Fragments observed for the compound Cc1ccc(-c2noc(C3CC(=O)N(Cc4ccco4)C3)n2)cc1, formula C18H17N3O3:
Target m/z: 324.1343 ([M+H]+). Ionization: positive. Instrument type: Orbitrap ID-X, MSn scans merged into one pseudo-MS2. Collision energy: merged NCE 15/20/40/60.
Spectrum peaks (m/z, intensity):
Dominant (over 30%): 81.033 / 256.108. Intermediate (5 to 30%): 53.038 / 67.018 / 96.044 / 133.076 / 145.076 / 186.066 / 199.086 / 213.102 / 227.081 / 228.113.
